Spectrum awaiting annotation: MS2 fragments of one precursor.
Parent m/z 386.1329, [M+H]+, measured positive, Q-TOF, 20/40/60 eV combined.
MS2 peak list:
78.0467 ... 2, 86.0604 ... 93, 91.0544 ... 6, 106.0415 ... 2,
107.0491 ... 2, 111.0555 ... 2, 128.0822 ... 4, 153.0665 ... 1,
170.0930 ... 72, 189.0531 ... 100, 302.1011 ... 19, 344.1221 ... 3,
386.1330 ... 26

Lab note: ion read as [M+H]+, so M = 386.1329 - 1.0073 = 385.1256 Da.
Of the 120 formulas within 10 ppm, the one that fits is C17H18F3N3O4 (+1.8 ppm, RDBE 9).
Annotated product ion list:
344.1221 C15H17F3N3O3+, loss of C2H2O
302.1011 C14H15F3NO3+, loss of C3H4N2O
189.0531 C9H8F3O+, loss of C8H11N3O3
128.0822 C5H10N3O+, loss of C12H9F3O3
91.0544 C7H7+, loss of C10H12F3N3O4; benzyl/tropylium
86.0604 C4H8NO+, loss of C13H11F3N2O3
Putative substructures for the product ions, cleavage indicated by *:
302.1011 *C1COCCN1C(=O)Cc1cccc(OCC(F)(F)F)c1
189.0531 *Cc1cccc(OCC(F)(F)F)c1
91.0544 *Cc1cccc(*)c1
86.0604 *C1COCCN1*
Structure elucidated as Cc1nc(C2COCCN2C(=O)Cc2cccc(OCC(F)(F)F)c2)no1; its formula is C17H18F3N3O4.
Configuration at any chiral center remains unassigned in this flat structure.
